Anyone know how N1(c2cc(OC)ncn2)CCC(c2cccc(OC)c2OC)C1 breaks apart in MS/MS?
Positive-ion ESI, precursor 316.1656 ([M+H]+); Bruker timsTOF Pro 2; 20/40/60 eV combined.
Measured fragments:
316.1674 999
300.1349 48
286.1194 155
268.1089 102
258.1245 73
138.0667 234
136.0513 67
124.0511 48
CCS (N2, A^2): 177.5
